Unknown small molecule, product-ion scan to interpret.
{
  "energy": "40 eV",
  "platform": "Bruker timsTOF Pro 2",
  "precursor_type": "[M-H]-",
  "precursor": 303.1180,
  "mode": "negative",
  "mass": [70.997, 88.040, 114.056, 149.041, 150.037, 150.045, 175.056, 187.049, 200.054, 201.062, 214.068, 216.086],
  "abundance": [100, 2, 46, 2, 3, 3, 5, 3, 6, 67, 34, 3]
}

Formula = C16H20N2O2S
Smiles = Cc1ccc(-c2nc(C)c(C(C)N(C)CC(=O)O)s2)cc1
